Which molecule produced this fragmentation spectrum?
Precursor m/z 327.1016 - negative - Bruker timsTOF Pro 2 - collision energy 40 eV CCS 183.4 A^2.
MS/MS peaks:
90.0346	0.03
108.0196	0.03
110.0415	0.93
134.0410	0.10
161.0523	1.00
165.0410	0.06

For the [M-H]- case the neutral comes to 327.1016 + 1.0073 = 328.1089 Da.
Mass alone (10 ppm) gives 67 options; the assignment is C15H13FN6O2, error +1.4 ppm, RDBE 12.
Sub-formulas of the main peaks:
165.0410 C6H5N4O2-, loss of C9H7FN2
161.0523 C9H6FN2-, loss of C6H6N4O2
108.0196 C4H2N3O-, loss of C11H10FN3O
Fragment-to-structure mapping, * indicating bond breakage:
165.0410 *C(=O)NCC(=O)Nc1cn[nH]c1
161.0523 *c1ccn(-c2cccc(F)c2)n1
108.0196 *C(=O)Nc1cn[nH]c1
Result: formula C15H13FN6O2, SMILES O=C(CNC(=O)c1ccn(-c2cccc(F)c2)n1)Nc1cn[nH]c1
